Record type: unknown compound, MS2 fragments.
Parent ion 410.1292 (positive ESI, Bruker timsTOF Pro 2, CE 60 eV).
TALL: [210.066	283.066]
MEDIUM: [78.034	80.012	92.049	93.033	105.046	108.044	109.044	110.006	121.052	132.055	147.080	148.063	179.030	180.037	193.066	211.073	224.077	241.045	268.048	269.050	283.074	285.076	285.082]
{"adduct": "[M+H-NH3]+", "formula": "C20H22N6O3S", "smiles": "COc1ccc(-n2c(SC(C(=O)NC(N)=O)C(C)C)nnc2-c2ccncc2)cc1"}
